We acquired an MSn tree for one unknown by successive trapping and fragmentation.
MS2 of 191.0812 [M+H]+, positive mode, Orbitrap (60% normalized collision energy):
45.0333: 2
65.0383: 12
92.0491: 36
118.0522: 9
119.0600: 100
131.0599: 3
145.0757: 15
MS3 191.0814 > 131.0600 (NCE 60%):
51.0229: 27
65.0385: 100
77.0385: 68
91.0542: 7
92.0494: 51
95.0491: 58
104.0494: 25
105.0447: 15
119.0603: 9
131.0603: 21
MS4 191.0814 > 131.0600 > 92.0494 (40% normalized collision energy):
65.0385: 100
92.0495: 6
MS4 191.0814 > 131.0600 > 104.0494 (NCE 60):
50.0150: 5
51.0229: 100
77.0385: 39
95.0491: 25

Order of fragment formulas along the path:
C10H11N2O2+ -(C2H4O2)-> C8H7N2+ -(C2HN)-> C6H6N+
C10H11N2O2+ -(C2H4O2)-> C8H7N2+ -(CHN)-> C7H6N+
{"formula": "C10H10N2O2", "smiles": "c1nc2ccccc2n1C(C)C(=O)O"}
